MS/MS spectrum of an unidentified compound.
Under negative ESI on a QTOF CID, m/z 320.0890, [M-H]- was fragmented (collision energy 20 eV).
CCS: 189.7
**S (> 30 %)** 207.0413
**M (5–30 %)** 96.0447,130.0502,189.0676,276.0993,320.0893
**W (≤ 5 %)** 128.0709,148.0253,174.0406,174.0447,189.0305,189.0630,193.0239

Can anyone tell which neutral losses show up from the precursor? CO2 (carbon dioxide) to 276.0993
Which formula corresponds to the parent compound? C14H15N3O6
SMILES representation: O=C(O)C1COCCN1C(=O)CCc1nc(-c2ccco2)no1
